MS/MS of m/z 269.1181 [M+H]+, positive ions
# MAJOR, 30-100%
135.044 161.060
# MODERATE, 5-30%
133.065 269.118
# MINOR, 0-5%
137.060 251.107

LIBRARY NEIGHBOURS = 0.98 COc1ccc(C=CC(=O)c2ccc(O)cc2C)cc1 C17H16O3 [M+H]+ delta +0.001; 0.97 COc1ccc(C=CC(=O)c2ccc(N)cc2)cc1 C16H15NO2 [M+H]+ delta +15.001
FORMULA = C17H16O3
PRECURSOR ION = C17H17O3+
RDBE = 10
CLASS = Chalcones and dihydrochalcones
GROUPS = ketone; methoxy; benzene ring
SMILES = COc1ccc(C=CC(=O)c2ccc(OC)cc2)cc1
NAME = 4,4'-Dimethoxychalcone
INSTRUMENT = Orbitrap ID-X
COLLISION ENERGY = NCE 30
